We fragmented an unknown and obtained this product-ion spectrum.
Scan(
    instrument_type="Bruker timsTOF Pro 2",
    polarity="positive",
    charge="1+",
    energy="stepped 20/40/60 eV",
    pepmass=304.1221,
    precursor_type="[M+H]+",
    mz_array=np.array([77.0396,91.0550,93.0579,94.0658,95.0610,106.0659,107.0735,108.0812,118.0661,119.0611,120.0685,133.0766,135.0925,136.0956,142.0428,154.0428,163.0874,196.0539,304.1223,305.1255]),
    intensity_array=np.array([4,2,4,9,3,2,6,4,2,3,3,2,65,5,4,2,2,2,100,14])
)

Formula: C16H18ClN3O
Best-matching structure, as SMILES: Cc1ccc(NC(=O)C2CCc3cnn(C)c3C2)cc1Cl
Best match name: N-(3-chloro-4-methylphenyl)-1-methyl-4,5,6,7-tetrahydro-1H-indazole-6-carboxamide
